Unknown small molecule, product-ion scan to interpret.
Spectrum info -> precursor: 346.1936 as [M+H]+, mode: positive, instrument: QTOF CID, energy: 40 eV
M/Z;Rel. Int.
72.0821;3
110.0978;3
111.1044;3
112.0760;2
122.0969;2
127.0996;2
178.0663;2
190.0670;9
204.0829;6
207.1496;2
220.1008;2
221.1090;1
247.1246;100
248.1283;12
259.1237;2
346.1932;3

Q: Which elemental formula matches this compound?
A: C19H24FN3O2
Q: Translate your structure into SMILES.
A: CC(C)N1CCC(N2CCC(c3noc4cc(F)ccc34)CC2)C1=O
